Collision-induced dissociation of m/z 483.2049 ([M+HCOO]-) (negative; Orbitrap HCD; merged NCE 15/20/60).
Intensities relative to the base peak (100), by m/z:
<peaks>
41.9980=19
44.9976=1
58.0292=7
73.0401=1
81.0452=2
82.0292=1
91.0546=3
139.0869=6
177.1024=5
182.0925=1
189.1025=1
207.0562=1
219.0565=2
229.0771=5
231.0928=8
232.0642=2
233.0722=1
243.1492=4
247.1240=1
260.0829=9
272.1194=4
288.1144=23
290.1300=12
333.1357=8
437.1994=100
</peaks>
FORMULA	C24H27FN4O3
SMILES	O=C(CN1CCC2(CC1)NC(=O)N(Cc1ccc(F)cc1)C2=O)NCCc1ccccc1
